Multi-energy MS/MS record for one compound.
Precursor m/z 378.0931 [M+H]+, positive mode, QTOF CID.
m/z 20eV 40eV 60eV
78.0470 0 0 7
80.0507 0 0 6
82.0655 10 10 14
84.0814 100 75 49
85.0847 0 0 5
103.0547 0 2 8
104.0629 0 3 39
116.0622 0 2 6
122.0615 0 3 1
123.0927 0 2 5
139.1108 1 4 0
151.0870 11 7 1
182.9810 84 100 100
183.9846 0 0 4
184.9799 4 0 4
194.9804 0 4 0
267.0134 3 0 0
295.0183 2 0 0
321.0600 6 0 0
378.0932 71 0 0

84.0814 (C5H10N+) dominates at low energy and 182.9810 (C8H8Br+) at high energy.
1. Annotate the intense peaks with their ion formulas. 182.9810 C8H8Br+, 104.0629 C8H8+, 84.0814 C5H10N+, 82.0655 C5H8N+
2. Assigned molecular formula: C16H20BrN5O
3. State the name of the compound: N-[(4-bromo-2-methylphenyl)methyl]-1-(piperidin-4-yl)-1H-1,2,3-triazole-4-carboxamide
4. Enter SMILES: Cc1cc(Br)ccc1CNC(=O)c1cn(C2CCNCC2)nn1
